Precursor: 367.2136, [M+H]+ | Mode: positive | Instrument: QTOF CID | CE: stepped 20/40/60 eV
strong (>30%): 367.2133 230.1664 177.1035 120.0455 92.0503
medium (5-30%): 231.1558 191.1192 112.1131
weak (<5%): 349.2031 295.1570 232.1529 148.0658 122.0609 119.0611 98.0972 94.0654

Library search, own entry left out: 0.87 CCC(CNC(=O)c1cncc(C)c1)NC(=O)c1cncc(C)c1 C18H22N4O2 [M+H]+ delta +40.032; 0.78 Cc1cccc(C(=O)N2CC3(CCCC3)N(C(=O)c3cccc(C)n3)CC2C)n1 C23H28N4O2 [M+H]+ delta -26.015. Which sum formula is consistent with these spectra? C21H26N4O2. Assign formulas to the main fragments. 230.1664 C14H20N3+, 191.1192 C11H15N2O+, 177.1035 C10H13N2O+, 122.0609 C7H8NO+, 120.0455 C7H6NO+, 112.1131 C7H14N+, 92.0503 C6H6N+. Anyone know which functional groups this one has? amide, pyridine, piperazine. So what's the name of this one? 2,2,5-trimethyl-1,4-bis(5-methylpyridine-3-carbonyl)piperazine. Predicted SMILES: Cc1cncc(C(=O)N2CC(C)(C)N(C(=O)c3cncc(C)c3)CC2C)c1.
